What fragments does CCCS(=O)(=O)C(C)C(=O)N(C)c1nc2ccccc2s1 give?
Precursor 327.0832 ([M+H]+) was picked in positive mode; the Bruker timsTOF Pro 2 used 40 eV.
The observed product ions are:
mz         RA         Ion
135.0143   14         C7H5NS+
136.0222   44         C7H6NS+
150.0296   20
162.0378   23
163.0348   63
164.0408   91         C8H8N2S+
165.0486   100        C8H9N2S+
191.0644   17         C10H11N2S+
Ion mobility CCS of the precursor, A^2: 171.6
